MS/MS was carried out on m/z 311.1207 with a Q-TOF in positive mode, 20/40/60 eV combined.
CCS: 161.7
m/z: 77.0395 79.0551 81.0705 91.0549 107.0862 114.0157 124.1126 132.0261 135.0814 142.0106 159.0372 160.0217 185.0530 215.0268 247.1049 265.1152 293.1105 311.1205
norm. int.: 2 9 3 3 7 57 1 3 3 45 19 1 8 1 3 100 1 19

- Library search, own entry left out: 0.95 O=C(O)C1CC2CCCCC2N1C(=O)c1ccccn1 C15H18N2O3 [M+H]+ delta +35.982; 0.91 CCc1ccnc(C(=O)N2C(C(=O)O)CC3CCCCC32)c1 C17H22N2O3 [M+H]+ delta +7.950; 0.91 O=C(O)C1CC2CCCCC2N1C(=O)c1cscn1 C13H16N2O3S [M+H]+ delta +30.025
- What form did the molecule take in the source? [M+H]+
- Molecular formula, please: C15H16F2N2O3
- Which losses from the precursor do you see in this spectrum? CH2O2 (formic acid (or H2O + CO)) to 265.1152
- Any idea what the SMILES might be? O=C(O)C1CC2CCCCC2N1C(=O)c1ncc(F)cc1F
